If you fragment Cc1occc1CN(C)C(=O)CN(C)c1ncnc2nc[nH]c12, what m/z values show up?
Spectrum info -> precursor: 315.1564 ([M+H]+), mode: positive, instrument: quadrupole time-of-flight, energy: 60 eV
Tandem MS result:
data = [(94.040,29),(95.049,78,"C6H7O+"),(108.056,17),(118.040,14),(119.035,45,"C5H3N4+"),(120.043,11,"C7H6NO+"),(121.051,42,"C5H5N4+"),(133.051,13,"C6H5N4+"),(134.059,20,"C8H8NO+"),(135.067,65),(148.063,85,"C6H6N5+"),(162.078,100,"C7H8N5+")]
CCS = 172.2
